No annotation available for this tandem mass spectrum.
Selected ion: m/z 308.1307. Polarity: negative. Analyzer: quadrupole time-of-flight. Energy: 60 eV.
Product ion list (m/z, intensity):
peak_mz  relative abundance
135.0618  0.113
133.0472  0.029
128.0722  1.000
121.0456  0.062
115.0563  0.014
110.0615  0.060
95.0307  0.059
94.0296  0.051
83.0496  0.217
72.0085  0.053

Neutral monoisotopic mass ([M-H]-): 308.1307 + 1.0073 = 309.1380 Da
Accurate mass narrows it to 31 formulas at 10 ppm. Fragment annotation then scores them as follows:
C16H20FNO4 +1.1 ppm, 100%
C9H17F2N7O3 +6.1 ppm, 99%
C14H17F2N5O -6.9 ppm, 100%
C14H19F4NO2 +9.0 ppm, 99%
C12H16FN7O2 +9.8 ppm, 100%
Equally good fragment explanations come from C16H20FNO4 and C14H17F2N5O. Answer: C16H20FNO4, with +1.1 ppm error and RDBE 7.
Subformula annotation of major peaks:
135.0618 C9H8F-, loss of C7H11NO4
128.0722 C6H10NO2-, loss of C10H9FO2
121.0456 C8H6F-, loss of C8H13NO4
110.0615 C6H8NO-, loss of C10H11FO3
95.0307 C6H4F-, loss of C10H15NO4
94.0296 C5H4NO-, loss of C11H15FO3
83.0496 C5H7O-, loss of C11H12FNO3
72.0085 C2H2NO2-, loss of C14H17FO2
Substructures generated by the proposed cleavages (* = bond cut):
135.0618 *CC(*)Cc1cccc(F)c1
128.0722 *NC(=O)C1CCCCO1
121.0456 *C(*)Cc1cccc(F)c1
95.0307 *c1cccc(F)c1
Annotation: O=C(O)C(CNC(=O)C1CCCCO1)Cc1cccc(F)c1, C16H20FNO4
